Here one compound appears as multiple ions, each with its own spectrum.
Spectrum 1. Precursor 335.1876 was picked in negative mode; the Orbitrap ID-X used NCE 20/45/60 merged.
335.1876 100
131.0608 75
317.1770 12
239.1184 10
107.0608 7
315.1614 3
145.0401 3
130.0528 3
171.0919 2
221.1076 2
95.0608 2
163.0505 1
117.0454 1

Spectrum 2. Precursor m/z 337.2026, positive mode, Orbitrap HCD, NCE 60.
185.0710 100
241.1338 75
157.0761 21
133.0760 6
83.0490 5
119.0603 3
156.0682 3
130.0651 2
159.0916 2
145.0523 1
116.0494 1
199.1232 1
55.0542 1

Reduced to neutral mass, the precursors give 336.1949 from 335.1876 as [M-H]-, 336.1953 from 337.2026 as [M+H]+.
formula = C20H24N4O
fragments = from the [M-H]- precursor, 317.1770 C20H21N4-, 239.1184 C15H15N2O-, 131.0608 C8H7N2-, 107.0608 C6H7N2-
smiles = Cc1c(C2Nc3ccccc3NC3=C2C(=O)CC(C)(C)C3)cnn1C
